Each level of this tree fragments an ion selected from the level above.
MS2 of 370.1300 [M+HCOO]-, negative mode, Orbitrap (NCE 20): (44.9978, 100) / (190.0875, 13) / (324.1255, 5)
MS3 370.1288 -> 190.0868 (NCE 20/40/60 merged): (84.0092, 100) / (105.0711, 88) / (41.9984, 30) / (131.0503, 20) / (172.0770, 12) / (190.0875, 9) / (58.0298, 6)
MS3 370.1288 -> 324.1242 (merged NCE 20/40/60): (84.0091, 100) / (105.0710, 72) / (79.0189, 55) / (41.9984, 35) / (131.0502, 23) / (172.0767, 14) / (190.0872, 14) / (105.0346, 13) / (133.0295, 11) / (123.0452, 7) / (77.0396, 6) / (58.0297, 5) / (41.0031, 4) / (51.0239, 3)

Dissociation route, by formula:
C20H20NO6- -(C9H8O4)-> C11H12NO2-
C20H20NO6- -(CH2O2)-> C19H18NO4-
FORMULA	C19H19NO4
SMILES	Cc1cccc(CC(=O)NCC(O)c2ccc(-c3ccco3)o2)c1
